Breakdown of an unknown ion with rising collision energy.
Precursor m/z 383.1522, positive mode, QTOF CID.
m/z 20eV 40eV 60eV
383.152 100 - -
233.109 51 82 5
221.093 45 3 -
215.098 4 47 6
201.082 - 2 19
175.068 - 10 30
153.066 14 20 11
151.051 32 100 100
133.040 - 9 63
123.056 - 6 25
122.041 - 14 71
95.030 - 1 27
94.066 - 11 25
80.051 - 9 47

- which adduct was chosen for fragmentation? [M+H]+
- For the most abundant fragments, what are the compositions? 233.109 C13H14FN2O+; 221.093 C11H13N2O3+; 215.098 C13H12FN2+; 201.082 C12H10FN2+; 175.068 C10H8FN2+; 95.030 C6H4F+
- Predicted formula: C20H19FN4O3
- Proposed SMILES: C1CC(C(=O)NCc2ccnc(O)c2)C(c2cnn(-c3ccccc3F)c2)O1
- Molecule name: (2S,3S)-2-[1-(2-fluorophenyl)-1H-pyrazol-4-yl]-N-[(2-hydroxypyridin-4-yl)methyl]oxolane-3-carboxamide
